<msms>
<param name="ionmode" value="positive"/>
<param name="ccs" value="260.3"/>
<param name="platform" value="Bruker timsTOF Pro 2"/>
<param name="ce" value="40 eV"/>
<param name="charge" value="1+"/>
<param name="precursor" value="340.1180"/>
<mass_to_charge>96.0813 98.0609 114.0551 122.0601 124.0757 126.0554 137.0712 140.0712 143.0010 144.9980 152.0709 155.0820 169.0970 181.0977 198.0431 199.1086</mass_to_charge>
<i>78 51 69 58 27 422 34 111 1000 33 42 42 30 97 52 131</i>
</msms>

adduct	[M+H]+
formula	C14H18ClN5O3
smiles	C1(N2CC(C(=O)NC)CC2=O)CN(C(=O)c2c(Cl)cnn2C)C1
